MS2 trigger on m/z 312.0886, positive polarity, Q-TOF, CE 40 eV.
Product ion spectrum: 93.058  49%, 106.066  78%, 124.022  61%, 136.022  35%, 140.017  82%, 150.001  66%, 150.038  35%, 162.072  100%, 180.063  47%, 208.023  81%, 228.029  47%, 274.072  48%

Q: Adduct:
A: [M+H]+
Q: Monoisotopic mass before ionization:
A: 311.0803
Q: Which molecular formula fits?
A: C12H16F3NO3S
Q: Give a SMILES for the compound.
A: CCS(=O)(=O)c1ccccc1NCC(C)(O)C(F)(F)F
Q: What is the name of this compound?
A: 3-{[2-(ethanesulfonyl)phenyl]amino}-1,1,1-trifluoro-2-methylpropan-2-ol
